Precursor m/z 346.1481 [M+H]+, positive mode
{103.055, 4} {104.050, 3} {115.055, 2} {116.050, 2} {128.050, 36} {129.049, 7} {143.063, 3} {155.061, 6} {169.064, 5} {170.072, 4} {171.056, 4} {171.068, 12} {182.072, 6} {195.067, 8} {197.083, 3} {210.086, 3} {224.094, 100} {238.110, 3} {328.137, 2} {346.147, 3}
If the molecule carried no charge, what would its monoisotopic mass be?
345.1401
Possible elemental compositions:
C17H17F2N5O (+2.0 ppm), C13H24N5O2PS (+5.8 ppm), C13H23ClF3N3O2 (-6.6 ppm), C16H25ClFN3S (-9.7 ppm); 57 CHNOPSFCl formulas within 10 ppm
Q: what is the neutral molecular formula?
C17H17F2N5O
Major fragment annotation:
224.094 C12H10N5+; 128.050 C6H7FNO+; 103.055 C5H8FO+
SMILES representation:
OCC1CN(c2cc(-c3ccccc3)nc3ncnn23)CCC1(F)F
State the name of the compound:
(4,4-difluoro-1-{5-phenyl-[1,2,4]triazolo[1,5-a]pyrimidin-7-yl}piperidin-3-yl)methanol
Which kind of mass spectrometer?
Bruker timsTOF Pro 2
Energy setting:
60 eV
CCS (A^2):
177.1
